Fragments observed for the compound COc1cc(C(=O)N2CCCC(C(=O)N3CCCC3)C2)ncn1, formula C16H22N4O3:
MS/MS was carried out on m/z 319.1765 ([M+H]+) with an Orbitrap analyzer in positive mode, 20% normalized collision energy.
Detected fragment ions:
| m/z | rel. int. | ion |
|---|---|---|
| 72.081 | 49 | C4H10N+ |
| 248.103 | 272 | C12H14N3O3+ |
| 319.177 | 999 | C16H23N4O3+ |
